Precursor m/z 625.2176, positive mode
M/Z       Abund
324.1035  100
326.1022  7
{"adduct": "[2M+Na]+", "neutral_mass": "301.1136", "formula": "C17H19NO2S", "fragments": "324.1035 C17H19NNaO2S+", "instrument": "Bruker timsTOF Pro 2", "collision_energy": "20/40/60 eV combined", "ccs": "264.3"}
